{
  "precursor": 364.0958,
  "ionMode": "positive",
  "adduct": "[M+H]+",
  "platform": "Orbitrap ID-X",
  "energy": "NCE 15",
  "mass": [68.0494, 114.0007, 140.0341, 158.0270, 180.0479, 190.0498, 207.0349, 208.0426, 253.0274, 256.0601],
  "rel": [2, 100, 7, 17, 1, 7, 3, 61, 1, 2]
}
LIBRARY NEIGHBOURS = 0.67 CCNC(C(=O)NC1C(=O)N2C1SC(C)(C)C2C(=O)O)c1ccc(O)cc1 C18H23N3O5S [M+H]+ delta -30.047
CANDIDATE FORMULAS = C16H17N3O5S (-1.0 ppm), C9H11F6N7O2 (+1.9 ppm), C12H20ClF2NO7 (-3.1 ppm), C16H15ClFN5O2 (-3.6 ppm); 53 CHNOPSFCl formulas within 5 ppm
FORMULA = C16H17N3O5S
FRAGMENTS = 208.0426 C10H10NO2S+; 190.0498 C10H8NO3+; 158.0270 C6H8NO2S+; 140.0341 C6H6NO3+; 114.0007 C4H4NOS+
SMILES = CC1=C(C(=O)O)N2C(=O)C(NC(=O)C(N)c3ccc(O)cc3)C2SC1
NAME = cefadroxil
